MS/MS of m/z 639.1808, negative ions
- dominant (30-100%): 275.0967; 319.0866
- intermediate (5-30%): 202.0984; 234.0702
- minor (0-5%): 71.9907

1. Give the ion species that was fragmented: [2M-H]-
2. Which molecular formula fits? C14H16N4O3S
3. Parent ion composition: C28H31N8O6S2-
4. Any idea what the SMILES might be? n1c(C(=O)O)csc1CNC(=O)c1ccnn1C1CCCC1
5. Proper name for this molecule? 2-{[(1-cyclopentyl-1H-pyrazol-5-yl)formamido]methyl}-1,3-thiazole-4-carboxylic acid
6. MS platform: Bruker timsTOF Pro 2
7. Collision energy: 20/40/60 eV combined
8. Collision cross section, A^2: 245.6
